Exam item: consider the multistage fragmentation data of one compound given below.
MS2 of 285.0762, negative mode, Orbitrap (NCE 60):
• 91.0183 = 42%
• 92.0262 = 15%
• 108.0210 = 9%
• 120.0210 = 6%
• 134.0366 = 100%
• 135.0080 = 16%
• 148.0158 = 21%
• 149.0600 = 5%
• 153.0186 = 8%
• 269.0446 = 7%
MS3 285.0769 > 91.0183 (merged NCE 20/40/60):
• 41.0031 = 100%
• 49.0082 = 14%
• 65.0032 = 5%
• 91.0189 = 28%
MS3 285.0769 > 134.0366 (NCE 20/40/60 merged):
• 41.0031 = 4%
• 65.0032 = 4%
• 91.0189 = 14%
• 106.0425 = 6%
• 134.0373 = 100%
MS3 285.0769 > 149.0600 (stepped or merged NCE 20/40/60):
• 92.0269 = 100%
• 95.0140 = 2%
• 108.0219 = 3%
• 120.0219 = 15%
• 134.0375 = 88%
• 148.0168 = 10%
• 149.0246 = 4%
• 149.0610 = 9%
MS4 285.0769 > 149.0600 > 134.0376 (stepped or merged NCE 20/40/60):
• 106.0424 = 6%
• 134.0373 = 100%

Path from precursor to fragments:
C16H13O5- -(C10H10O4)-> C6H3O-
C16H13O5- -(C8H7O3)-> C8H6O2-
C16H13O5- -(C7H4O3)-> C9H9O2- -(CH3)-> C8H6O2-
{"adduct": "[M-H]-", "formula": "C16H14O5", "class": "Phenylpropanoids and polyketides > Linear 1,3-diarylpropanoids", "smiles": "COc1cc(C=CC(=O)c2ccc(O)cc2O)ccc1O", "name": "Homobutein"}
